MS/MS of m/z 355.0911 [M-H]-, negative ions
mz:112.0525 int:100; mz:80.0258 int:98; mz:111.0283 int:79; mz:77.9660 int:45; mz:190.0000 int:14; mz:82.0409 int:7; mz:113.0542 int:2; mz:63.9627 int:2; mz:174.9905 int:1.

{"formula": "C14H20N4O3S2", "fragments": "190.0000 C6H8NO2S2-, 112.0525 C4H6N3O-, 111.0283 C6H7S-, 80.0258 C3H2N3-, 77.9660 NO2S-", "smiles": "COCc1nc2n(n1)CCCC2NS(=O)(=O)c1cc(C)c(C)s1", "name": "N-[2-(methoxymethyl)-5H,6H,7H,8H-[1,2,4]triazolo[1,5-a]pyridin-8-yl]-4,5-dimethylthiophene-2-sulfonamide", "instrument": "Bruker timsTOF Pro 2", "collision_energy": "60 eV", "ccs": "183.5"}
